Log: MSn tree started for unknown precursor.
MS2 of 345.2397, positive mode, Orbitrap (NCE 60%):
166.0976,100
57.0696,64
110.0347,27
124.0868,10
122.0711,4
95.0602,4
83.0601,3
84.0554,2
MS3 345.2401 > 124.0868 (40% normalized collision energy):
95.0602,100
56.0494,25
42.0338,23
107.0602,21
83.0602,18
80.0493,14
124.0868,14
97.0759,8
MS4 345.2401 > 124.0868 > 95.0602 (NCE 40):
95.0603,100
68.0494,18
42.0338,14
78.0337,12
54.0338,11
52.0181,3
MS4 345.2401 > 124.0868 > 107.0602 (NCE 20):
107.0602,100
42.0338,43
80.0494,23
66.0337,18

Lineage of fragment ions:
C18H29N6O+ -(C12H19N3O)-> C6H10N3+ -(CH3N)-> C5H7N2+
C18H29N6O+ -(C12H19N3O)-> C6H10N3+ -(H3N)-> C6H7N2+
ADDUCT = [M+H]+
FORMULA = C18H28N6O
SMILES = Cc1nccc(CNC(=O)Nc2cc(C(C)(C)C)nn2C(C)(C)C)n1
